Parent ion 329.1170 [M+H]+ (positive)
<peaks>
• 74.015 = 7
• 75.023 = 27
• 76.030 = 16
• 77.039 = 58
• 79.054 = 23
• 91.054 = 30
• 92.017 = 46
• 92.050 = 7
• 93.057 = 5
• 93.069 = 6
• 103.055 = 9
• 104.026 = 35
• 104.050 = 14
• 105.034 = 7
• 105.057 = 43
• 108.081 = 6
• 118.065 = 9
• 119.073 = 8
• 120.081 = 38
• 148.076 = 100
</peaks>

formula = C14H20N2O5S
fragments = 104.026 C7H4O+, 92.017 C2H6NOS+, 91.054 C7H7+, 79.054 C6H7+, 77.039 C6H5+, 76.030 C6H4+, 75.023 C6H3+, 74.015 C6H2+
name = [(propan-2-yl)carbamoyl]methyl 4-(dimethylsulfamoyl)benzoate
smiles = CC(C)NC(=O)COC(=O)c1ccc(S(=O)(=O)N(C)C)cc1
instrument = Bruker timsTOF Pro 2
collision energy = 60 eV
ccs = 184.4
